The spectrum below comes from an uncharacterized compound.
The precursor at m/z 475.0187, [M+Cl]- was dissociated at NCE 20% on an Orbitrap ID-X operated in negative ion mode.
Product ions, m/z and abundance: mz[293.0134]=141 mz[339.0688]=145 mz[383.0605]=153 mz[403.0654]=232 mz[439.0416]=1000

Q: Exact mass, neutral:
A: 440.0499
Q: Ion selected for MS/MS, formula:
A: C18H12Cl2F3N4O4-
Q: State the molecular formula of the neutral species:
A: C18H12ClF3N4O4
Q: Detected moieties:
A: carboxylic acid; alcohol; aniline nitrogen; benzene ring; pyridine; aryl fluoride; aryl chloride
Q: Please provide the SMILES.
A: Nc1nc(-n2cc(C(=O)O)c(=O)c3cc(F)c(N4CC(O)C4)c(Cl)c32)c(F)cc1F
Q: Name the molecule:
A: Delafloxacin
